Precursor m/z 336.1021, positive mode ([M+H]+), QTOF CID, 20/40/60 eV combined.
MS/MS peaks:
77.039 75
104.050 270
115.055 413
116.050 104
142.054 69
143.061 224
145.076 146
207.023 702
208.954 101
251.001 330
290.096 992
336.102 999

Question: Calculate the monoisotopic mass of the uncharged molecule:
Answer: 335.0940
Question: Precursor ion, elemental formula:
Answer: C15H18N3O4S+
Question: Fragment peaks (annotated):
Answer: 290.096 C14H16N3O2S+, 207.023 C9H7N2O2S+, 145.076 C9H9N2+, 143.061 C9H7N2+, 77.039 C6H5+
Question: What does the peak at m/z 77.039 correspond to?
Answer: C6H5+
Question: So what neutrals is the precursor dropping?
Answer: CH2O2 (formic acid (or H2O + CO)) to 290.096
Question: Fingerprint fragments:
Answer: 77.039 = phenyl
Question: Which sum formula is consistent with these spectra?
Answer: C15H17N3O4S
Question: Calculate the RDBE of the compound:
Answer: 9
Question: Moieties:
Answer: carboxylic acid; sulfonamide; benzene ring; pyrrolidine; pyrazole
Question: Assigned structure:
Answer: CC1(C(=O)O)CCN(S(=O)(=O)c2cnn(-c3ccccc3)c2)C1
